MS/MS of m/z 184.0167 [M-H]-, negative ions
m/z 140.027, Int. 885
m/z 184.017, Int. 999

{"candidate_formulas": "C7H8NO3P (-1.1 ppm), C6H4FN3O3 (+1.7 ppm), C8H8ClNO2 (-2.1 ppm), C3H9Cl2N5 (+2.6 ppm), C4H6F3N3S (+2.8 ppm)", "formula": "C8H8ClNO2", "neutral_losses": "CO2 (carbon dioxide) to 140.027", "smiles": "c1cc(NCC(=O)O)ccc1Cl", "instrument": "Orbitrap ID-X", "collision_energy": "NCE 20%"}
